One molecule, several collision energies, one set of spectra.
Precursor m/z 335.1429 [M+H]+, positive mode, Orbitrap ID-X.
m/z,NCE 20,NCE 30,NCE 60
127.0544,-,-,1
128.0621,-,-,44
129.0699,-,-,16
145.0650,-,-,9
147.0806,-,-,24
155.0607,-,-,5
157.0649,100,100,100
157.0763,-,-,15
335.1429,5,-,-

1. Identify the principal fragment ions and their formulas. 157.0649 C11H9O+, 129.0699 C10H9+, 128.0621 C10H8+
2. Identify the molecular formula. C17H22N2O3S
3. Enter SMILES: C(=O)(c1ccc2c(c1)CCC=C2)N1CCC(S(=O)(=O)NC)CC1
